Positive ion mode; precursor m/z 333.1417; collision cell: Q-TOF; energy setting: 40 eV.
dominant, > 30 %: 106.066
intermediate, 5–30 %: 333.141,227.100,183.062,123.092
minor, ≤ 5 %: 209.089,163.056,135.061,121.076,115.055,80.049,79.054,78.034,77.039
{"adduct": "[M+H]+", "neutral_mass": "332.1336", "precursor_ion": "C18H19F2N2O2+", "fragments": "227.100 C11H13F2N2O+, 183.062 C10H9F2O+, 163.056 C7H9F2O2+, 123.092 C7H11N2+, 121.076 C7H9N2+, 106.066 C7H8N+, 79.054 C6H7+, 78.034 C5H4N+", "formula": "C18H18F2N2O2", "rdbe": "10", "smiles": "c1ncccc1C(C)NC(=O)C1Cc2ccccc2OC1C(F)F"}
